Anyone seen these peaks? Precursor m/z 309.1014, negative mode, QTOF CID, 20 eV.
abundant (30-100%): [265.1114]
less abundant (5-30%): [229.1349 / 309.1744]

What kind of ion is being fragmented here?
[M-H]-
Which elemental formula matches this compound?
C15H19ClN2O3
Which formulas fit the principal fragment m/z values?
265.1114 C14H18ClN2O-, 229.1349 C14H17N2O-
NEUTRAL_LOSSES:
CO2 (carbon dioxide) to 265.1114
Tentative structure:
CC(=O)NC1CCCN(Cc2cccc(C(=O)O)c2Cl)C1
